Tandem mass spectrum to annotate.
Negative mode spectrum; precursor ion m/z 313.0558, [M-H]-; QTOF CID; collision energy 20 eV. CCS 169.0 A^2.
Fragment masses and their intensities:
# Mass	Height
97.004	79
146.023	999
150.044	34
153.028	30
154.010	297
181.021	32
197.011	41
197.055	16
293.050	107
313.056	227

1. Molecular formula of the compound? C12H9F3N4O3
2. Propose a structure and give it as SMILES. Cc1noc(CNC(=O)C(=O)Nc2cc(F)c(F)cc2F)n1
